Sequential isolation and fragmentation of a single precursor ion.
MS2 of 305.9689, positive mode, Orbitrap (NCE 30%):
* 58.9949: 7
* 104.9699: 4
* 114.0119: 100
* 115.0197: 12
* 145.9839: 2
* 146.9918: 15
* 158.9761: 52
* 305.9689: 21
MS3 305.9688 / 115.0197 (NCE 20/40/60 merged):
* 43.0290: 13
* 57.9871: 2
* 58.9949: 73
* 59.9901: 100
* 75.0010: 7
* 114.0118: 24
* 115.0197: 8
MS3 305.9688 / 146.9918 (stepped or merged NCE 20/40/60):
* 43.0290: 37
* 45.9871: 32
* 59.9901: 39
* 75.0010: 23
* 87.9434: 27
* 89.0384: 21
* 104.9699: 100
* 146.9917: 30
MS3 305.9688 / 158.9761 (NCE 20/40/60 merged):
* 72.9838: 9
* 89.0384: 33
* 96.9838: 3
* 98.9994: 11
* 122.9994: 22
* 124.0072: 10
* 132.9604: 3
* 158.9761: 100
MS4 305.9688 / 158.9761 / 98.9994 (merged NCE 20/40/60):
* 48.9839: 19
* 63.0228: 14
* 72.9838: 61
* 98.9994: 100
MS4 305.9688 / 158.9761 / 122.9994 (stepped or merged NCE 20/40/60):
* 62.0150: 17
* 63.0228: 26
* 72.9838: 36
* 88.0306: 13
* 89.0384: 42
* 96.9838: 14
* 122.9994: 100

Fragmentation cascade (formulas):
C10H10Cl2N3S2+, minus C7H5Cl2S gives C3H5N3S+
C10H10Cl2N3S2+, minus C7H5Cl2 gives C3H5N3S2+
C10H10Cl2N3S2+, minus C3H5N3S2 gives C7H5Cl2+, minus C2HCl gives C5H4Cl+
C10H10Cl2N3S2+, minus C3H5N3S2 gives C7H5Cl2+, minus ClH gives C7H4Cl+
{"adduct": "[M+H]+", "formula": "C10H9Cl2N3S2", "smiles": "Nc1nnc(CSCc2ccc(Cl)cc2Cl)s1"}
